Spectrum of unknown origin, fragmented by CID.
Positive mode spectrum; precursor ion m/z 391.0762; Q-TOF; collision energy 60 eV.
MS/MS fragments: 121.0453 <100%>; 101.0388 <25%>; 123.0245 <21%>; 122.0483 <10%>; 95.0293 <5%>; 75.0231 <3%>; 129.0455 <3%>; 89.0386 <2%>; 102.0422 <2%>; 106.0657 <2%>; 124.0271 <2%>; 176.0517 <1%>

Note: [M+H]+ assumed; M = 391.0762 - 1.0073 = 390.0689 Da.
Taking C18H15FN2O5S from the 214 candidates at 10 ppm (+0.9 ppm error, RDBE 12).
Taking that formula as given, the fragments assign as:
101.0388 C8H5+, loss of C10H11FN2O5S
95.0293 C6H4F+, loss of C12H12N2O5S
75.0231 C6H3+, loss of C12H13FN2O5S
Give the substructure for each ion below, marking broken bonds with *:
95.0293 *c1ccc(F)cc1
75.0231 *c1ccc(*)cc1
Note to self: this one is Cc1ccc(S(N)(=O)=O)cc1C(=O)OCc1ncc(-c2ccc(F)cc2)o1, C18H15FN2O5S.
